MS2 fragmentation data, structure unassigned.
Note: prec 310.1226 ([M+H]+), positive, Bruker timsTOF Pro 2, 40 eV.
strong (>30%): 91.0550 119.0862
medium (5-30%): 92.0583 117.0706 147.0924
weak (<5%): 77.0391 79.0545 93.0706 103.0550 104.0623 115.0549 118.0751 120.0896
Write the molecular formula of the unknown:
C14H19N3O3S
Please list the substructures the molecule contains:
aniline nitrogen; sulfonamide; benzene ring
Deduced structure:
o1c(CCC)nnc1NS(=O)(=O)c1ccc(CCC)cc1
